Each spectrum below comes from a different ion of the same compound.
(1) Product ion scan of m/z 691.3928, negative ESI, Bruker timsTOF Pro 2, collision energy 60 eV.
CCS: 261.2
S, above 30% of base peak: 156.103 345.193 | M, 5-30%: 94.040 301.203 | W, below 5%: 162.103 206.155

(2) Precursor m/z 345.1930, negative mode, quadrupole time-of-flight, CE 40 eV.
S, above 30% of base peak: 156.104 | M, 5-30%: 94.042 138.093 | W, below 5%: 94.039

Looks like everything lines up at 346.2000 from 691.3928 as [2M-H]-; 346.2003 from 345.1930 as [M-H]- neutral.
Formula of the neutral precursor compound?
C18H26N4O3
Propose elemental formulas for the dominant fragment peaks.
from the [2M-H]- precursor, 345.193 C18H25N4O3-; 301.203 C17H25N4O-; 206.155 C13H20NO-; 156.103 C8H14NO2-; 94.040 C4H4N3-
SMILES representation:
O=C(O)CCC1CCCCN1C(=O)C1CCN(c2cnccn2)CC1
